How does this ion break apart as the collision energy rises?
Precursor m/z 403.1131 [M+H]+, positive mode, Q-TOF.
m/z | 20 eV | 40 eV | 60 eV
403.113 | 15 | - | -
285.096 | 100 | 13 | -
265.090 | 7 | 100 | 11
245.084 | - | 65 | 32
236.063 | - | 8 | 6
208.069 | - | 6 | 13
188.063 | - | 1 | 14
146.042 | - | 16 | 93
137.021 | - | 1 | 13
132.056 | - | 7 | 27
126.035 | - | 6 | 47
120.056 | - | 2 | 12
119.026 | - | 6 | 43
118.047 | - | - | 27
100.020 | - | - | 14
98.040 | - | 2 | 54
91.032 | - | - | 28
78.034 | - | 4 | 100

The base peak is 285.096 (C12H12F3N4O+) when the collision energy is low and 78.034 (C5H4N+) when it is high.
FORMULA	C18H13F3N6O2
SMILES	N#Cc1ccc(C(=O)N2CCC(c3nc(-c4ccccn4)no3)(C(F)(F)F)C2)[nH]1
